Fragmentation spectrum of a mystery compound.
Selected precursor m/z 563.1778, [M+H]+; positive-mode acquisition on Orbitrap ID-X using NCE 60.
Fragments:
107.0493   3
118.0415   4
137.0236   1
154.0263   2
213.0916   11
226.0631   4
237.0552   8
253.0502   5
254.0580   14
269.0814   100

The [M+H]+ assignment implies a neutral mass of 563.1778 - 1.0073 = 562.1705 Da.
5 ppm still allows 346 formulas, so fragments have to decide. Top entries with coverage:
C34H24F2N2O4 +0.2 ppm, 100%
C21H26N10O7S -0.3 ppm, 100%
C27H29F6O4P -0.4 ppm, 100%
C27H30O13 +3.3 ppm, 100%
Rather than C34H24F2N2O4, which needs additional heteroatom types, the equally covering C27H30O13 is selected (+3.3 ppm, RDBE 13).
Major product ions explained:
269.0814 C16H13O4+, loss of C11H18O9
254.0580 C15H10O4+, loss of C12H21O9
253.0502 C15H9O4+, loss of C12H22O9
237.0552 C15H9O3+, loss of C12H22O10
226.0631 C14H10O3+, loss of C13H21O10
118.0415 C8H6O+, loss of C19H25O12
Assign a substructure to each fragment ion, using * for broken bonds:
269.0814 *Oc1ccc2c(=O)c(-c3ccc(OC)cc3)coc2c1
254.0580 *Oc1ccc(-c2coc3cc(O*)ccc3c2=O)cc1
253.0502 *Oc1ccc(-c2coc3cc(O*)ccc3c2=O)cc1
Result: Glycyroside | C27H30O13 | COc1ccc(-c2coc3cc(OC4OC(CO)C(O)C(O)C4OC4OCC(O)(CO)C4O)ccc3c2=O)cc1
Natural-product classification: Shikimates and Phenylpropanoids / Isoflavonoids
